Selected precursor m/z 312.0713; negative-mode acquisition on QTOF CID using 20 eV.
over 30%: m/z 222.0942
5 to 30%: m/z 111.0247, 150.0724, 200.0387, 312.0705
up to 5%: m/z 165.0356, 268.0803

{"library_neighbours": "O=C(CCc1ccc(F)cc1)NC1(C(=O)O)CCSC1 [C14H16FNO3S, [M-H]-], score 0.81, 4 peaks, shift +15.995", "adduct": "[M-H]-", "formula": "C14H16FNO4S", "smiles": "CC(Oc1cccc(F)c1)C(=O)NC1(C(=O)O)CCSC1"}
